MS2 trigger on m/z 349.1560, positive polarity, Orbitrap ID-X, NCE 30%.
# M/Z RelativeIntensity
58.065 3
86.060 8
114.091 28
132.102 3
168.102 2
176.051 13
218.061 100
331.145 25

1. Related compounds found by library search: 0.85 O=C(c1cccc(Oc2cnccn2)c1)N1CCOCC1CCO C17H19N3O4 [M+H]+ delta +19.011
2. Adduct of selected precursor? [M+H]+
3. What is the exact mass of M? 348.1485
4. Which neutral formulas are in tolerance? C18H21FN2O4 (+0.5 ppm), C12H25N6O2PS (-2.9 ppm), C12H22FN6O3P (+3.5 ppm), C15H28ClF3OS (-4.1 ppm), C19H22F2N2S (+4.4 ppm); 33 CHNOPSFCl formulas within 5 ppm
5. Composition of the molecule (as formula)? C18H21FN2O4
6. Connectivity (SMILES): O=C(CCc1ncc(-c2ccccc2F)o1)N1CCOCC1CCO
